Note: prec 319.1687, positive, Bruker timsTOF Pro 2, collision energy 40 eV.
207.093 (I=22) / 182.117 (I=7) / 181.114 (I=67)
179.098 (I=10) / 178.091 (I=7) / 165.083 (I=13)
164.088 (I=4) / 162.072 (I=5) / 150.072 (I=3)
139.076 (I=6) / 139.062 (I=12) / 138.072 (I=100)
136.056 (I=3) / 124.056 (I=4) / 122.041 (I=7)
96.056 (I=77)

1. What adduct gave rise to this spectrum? [M+H]+
2. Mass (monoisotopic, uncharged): 318.1604
3. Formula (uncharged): C15H19FN6O
4. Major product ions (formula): 207.093 C11H12FN2O+; 181.114 C10H14FN2+; 179.098 C10H12FN2+; 165.083 C9H10FN2+; 139.062 C5H7N4O+; 138.072 C8H9FN+; 122.041 C7H5FN+; 96.056 C4H6N3+
5. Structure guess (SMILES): Cn1cnc(CNC(=O)N2CCN(c3ccccc3F)CC2)n1
